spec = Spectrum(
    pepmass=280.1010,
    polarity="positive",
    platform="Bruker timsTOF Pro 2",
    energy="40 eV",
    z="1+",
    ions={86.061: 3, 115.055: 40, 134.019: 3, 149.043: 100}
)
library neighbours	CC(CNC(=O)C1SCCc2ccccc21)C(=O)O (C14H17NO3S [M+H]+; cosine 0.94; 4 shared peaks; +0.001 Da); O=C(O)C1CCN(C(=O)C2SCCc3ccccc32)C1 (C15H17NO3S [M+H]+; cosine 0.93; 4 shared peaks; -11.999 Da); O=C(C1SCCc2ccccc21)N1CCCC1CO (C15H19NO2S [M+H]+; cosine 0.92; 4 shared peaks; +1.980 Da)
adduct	[M+H]+
formula	C14H17NO3S
precursor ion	C14H18NO3S+
fragments	149.043 C9H9S+, 115.055 C9H7+
rdbe	7
smiles	O=C(O)CCCNC(=O)C1SCCc2ccccc21
name	4-[(3,4-dihydro-1H-2-benzothiopyran-1-yl)formamido]butanoic acid
